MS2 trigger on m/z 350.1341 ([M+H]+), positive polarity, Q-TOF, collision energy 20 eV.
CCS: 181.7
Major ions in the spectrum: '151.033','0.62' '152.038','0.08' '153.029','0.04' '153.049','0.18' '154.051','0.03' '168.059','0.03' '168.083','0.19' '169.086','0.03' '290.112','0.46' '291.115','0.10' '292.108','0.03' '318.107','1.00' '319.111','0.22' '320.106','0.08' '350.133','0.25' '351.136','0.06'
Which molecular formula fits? C17H20FN3O2S. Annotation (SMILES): COC(C)(C(=O)NC1CCc2nc(N)sc2C1)c1ccccc1F.
